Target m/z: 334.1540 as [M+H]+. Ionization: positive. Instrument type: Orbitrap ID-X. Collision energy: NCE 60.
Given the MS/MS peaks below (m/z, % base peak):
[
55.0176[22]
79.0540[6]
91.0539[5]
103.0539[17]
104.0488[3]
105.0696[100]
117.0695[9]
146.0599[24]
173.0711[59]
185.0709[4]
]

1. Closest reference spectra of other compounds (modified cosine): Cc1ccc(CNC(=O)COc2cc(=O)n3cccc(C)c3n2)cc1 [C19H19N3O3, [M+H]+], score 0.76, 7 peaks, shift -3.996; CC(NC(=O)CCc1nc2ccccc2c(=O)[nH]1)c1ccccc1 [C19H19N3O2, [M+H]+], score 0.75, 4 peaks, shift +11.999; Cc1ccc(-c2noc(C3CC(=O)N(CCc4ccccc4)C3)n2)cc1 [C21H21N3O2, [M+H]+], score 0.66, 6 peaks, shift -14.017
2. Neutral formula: C20H19N3O2
3. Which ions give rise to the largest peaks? 185.0709 C11H9N2O+; 173.0711 C10H9N2O+; 146.0599 C9H8NO+; 105.0696 C8H9+; 103.0539 C8H7+; 91.0539 C7H7+; 79.0540 C6H7+; 55.0176 C3H3O+
4. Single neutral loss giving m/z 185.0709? C9H11NO
5. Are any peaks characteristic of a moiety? 91.0539 = benzyl/tropylium
6. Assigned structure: O=C(Cn1cnc(-c2ccccc2)cc1=O)NC(C)c1ccccc1
